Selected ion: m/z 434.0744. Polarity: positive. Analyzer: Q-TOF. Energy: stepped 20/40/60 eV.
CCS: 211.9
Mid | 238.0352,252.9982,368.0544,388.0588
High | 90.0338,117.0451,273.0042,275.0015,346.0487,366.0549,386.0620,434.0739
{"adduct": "[M+H]+", "formula": "C18H11ClF3N7O", "fragments": "273.0042 C11H5ClF3N2O+; 252.9982 C11H4ClF2N2O+; 90.0338 C6H4N+", "smiles": "O=C(Nc1ccc(-n2cnnn2)cc1)c1cnn(-c2ccc(Cl)cc2)c1C(F)(F)F", "name": "1-(4-chlorophenyl)-N-[4-(1H-1,2,3,4-tetrazol-1-yl)phenyl]-5-(trifluoromethyl)-1H-pyrazole-4-carboxamide"}
